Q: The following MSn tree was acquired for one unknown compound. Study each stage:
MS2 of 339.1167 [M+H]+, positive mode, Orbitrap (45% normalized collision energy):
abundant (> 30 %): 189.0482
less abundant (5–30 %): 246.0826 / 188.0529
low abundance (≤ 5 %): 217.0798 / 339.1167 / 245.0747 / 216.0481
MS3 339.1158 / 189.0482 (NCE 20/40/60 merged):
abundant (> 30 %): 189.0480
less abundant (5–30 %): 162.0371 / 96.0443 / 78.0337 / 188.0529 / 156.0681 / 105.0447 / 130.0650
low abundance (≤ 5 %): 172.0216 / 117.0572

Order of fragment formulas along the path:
C19H19N2O2S+, minus C9H10O2 gives C10H9N2S+
1. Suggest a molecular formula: C19H18N2O2S
2. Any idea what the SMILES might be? CC(Oc1ccccc1)C(=O)NCc1ccnc(-c2ccsc2)c1
